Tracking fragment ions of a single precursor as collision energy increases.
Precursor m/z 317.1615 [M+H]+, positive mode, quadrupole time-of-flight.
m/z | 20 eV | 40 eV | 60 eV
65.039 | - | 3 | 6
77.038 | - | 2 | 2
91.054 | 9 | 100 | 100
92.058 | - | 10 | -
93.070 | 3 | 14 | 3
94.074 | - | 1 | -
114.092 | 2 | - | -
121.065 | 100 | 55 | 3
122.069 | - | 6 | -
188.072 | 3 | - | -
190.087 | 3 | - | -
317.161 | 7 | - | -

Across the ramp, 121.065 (C8H9O+) is the base peak at the low end and 91.054 (C7H7+) at the high end.
{"fragments": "121.065 C8H9O+, 93.070 C7H9+, 91.054 C7H7+", "formula": "C16H20N4O3", "name": "1-[(2-methoxyphenyl)methyl]-4-(3-methoxypyrrolidine-1-carbonyl)-1H-1,2,3-triazole", "smiles": "COc1ccccc1Cn1cc(C(=O)N2CCC(OC)C2)nn1"}
